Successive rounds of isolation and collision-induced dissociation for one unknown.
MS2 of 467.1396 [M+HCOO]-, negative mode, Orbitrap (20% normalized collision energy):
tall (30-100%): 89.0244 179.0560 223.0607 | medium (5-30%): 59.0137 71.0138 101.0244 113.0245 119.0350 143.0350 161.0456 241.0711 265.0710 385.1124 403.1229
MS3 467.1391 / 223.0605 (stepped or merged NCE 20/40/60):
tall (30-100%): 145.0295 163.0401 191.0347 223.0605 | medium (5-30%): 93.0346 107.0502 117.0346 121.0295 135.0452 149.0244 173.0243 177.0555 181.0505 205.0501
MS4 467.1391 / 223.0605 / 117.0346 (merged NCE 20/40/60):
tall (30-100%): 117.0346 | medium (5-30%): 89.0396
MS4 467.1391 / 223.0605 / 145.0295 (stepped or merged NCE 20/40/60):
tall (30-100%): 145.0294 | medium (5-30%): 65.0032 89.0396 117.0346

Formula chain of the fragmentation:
C18H27O14-, minus C7H16O9 gives C11H11O5-, minus C3H6O4 gives C8H5O-
C18H27O14-, minus C7H16O9 gives C11H11O5-, minus C2H6O3 gives C9H5O2-
formula	C17H26O12
np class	Terpenoids; Monoterpenoids
smiles	COC(=O)C1=COC(OC2OC(CO)C(O)C(O)C2O)C2C1(O)CC(O)C2(C)O
name	Lamiide
